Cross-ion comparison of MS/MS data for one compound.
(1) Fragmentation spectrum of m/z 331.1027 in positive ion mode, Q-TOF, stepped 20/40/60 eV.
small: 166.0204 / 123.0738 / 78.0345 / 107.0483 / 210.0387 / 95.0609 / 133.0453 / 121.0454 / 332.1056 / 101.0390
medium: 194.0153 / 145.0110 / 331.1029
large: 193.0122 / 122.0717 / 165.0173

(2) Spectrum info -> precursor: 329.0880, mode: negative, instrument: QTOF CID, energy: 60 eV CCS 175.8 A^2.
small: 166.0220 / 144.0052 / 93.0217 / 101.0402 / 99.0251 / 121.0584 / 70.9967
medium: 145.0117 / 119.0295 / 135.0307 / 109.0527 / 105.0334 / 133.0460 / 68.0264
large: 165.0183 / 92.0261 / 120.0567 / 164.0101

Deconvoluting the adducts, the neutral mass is 330.0954 from 331.1027 as [M+H]+; 330.0953 from 329.0880 as [M-H]-.
{"formula": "C16H15FN4OS", "fragments": "from the [M+H]+ precursor, 193.0122 C10H6FOS+, 165.0173 C9H6FS+, 145.0110 C9H5S+, 122.0717 C6H8N3+", "smiles": "Cc1c(C(=O)NC2(c3nnc[nH]3)CCC2)sc2cccc(F)c12"}
